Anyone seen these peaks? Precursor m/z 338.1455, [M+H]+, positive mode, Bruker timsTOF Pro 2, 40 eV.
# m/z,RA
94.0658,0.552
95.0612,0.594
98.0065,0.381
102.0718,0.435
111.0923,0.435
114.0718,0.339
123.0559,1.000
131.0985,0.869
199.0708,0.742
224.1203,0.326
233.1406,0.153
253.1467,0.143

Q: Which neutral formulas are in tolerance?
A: C12H21F2N5O2S (-0.5 ppm), C13H25FN3O2PS (-2.0 ppm), C15H20FN5OS (+2.9 ppm), C10H20F5N5S (+6.7 ppm), C14H19F4N3O2 (-9.2 ppm); 45 CHNOPSFCl formulas within 10 ppm
Q: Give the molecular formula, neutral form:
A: C15H20FN5OS
Q: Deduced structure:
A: Cc1cc(CC(=O)NCC2CC(F)CN2Cc2nccs2)n[nH]1
Q: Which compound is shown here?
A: N-{[(2S,4S)-4-fluoro-1-[(1,3-thiazol-2-yl)methyl]pyrrolidin-2-yl]methyl}-2-(5-methyl-1H-pyrazol-3-yl)acetamide
